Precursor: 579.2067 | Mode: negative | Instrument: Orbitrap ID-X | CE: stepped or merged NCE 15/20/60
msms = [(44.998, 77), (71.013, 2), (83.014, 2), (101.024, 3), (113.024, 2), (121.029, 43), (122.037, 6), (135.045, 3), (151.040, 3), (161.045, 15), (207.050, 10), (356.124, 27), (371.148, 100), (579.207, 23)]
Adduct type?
[M+HCOO]-
What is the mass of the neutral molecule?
534.2101
Give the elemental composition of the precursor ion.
C28H35O13-
Neutral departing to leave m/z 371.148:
C7H12O7
Class-specific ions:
113.024 = hexuronic-acid or hexose ring fragment
Elemental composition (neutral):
C27H34O11
NPClassifier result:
Shikimates and Phenylpropanoids > Lignans > Furofuranoid lignans
Deduced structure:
COc1ccc(C2OCC3C(c4ccc(OC5OC(CO)C(O)C(O)C5O)c(OC)c4)OCC23)cc1OC
State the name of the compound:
Phillyrin
